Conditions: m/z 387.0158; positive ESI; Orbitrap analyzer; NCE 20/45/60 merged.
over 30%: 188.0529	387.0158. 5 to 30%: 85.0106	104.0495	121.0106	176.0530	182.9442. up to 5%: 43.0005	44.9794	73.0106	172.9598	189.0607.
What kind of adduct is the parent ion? [M+H]+. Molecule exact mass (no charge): 386.0088. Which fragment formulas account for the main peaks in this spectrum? 188.0529 C11H10NS+; 182.9442 C7H4BrO+; 176.0530 C10H10NS+; 104.0495 C7H6N+. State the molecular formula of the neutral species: C18H15BrN2OS. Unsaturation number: 12. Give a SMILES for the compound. Cc1nc(-c2ccccc2)sc1CNC(=O)c1cccc(Br)c1.
